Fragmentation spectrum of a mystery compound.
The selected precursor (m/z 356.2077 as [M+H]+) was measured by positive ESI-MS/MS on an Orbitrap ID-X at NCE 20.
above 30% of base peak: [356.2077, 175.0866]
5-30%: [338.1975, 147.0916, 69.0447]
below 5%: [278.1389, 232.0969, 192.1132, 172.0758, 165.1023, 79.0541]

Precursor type [M+H]+; M(neutral) = 356.2077 - 1.0073 = 355.2004 Da.
My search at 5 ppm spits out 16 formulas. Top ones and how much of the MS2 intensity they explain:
C19H25N5O2 -1.1 ppm, 98%
C10H27FN9O2P -1.4 ppm, 87%
C16H26FN5O3 -4.3 ppm, 97%
Formula C19H25N5O2 matches the most product ion signal (-1.1 ppm, 10 rings plus double bonds).
Breaking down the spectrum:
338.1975 C19H24N5O+, loss of water (H2O)
192.1132 C10H14N3O+, loss of C9H12N2O
175.0866 C10H11N2O+, loss of C9H15N3O
147.0916 C9H11N2+, loss of C10H15N3O2
79.0541 C6H7+, loss of C13H19N5O2
69.0447 C3H5N2+, loss of C16H21N3O2
Proposed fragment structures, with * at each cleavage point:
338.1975 *C1CC(Cn2cccn2)CC1NC(=O)c1c(C)nc(C2CC2)nc1C
192.1132 *NC(=O)c1c(C)nc(C2CC2)nc1C
175.0866 *C(=O)c1c(C)nc(C2CC2)nc1C
147.0916 *c1c(C)nc(C2CC2)nc1C
Compound: Cc1nc(C2CC2)nc(C)c1C(=O)NC1CC(Cn2cccn2)CC1O; Formula: C19H25N5O2
